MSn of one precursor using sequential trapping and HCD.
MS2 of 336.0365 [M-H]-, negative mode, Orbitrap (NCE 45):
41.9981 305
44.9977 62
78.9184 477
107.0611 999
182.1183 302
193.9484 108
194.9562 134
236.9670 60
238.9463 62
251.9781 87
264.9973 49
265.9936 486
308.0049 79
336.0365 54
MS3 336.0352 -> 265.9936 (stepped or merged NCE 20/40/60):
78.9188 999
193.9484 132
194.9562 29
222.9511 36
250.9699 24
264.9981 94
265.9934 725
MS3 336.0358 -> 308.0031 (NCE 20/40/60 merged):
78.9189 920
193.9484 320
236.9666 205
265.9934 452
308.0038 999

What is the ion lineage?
C14H15BrN3O2- -(C4H6O)-> C10H9BrN3O-
C14H15BrN3O2- -(C2H4)-> C12H11BrN3O2-
What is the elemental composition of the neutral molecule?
C14H16BrN3O2
Compound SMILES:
CN(CC1(O)CCC1)C(=O)c1cc(Br)cc2[nH]cnc12
